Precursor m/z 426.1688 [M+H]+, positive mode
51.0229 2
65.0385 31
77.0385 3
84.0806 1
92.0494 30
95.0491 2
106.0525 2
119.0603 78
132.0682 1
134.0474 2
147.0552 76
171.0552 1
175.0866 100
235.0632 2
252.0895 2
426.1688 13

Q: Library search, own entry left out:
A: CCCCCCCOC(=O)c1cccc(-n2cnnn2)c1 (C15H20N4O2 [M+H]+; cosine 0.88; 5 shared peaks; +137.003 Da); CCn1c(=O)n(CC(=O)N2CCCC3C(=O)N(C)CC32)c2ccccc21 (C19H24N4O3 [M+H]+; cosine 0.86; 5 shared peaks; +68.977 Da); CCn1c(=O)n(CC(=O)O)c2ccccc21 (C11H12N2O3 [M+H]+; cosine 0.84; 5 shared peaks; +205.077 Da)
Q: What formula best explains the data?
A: C22H24ClN5O2
Q: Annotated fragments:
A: 175.0866 C10H11N2O+, 147.0552 C8H7N2O+, 119.0603 C7H7N2+
Q: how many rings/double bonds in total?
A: 13
Q: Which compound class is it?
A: Organoheterocyclic compounds / Benzimidazoles
Q: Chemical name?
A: domperidone
Q: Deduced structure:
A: O=c1[nH]c2ccccc2n1CCCN1CCC(n2c(=O)[nH]c3cc(Cl)ccc32)CC1
Q: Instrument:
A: Orbitrap ID-X, MSn scans merged into one pseudo-MS2
Q: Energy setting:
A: merged NCE 20/40/45/60
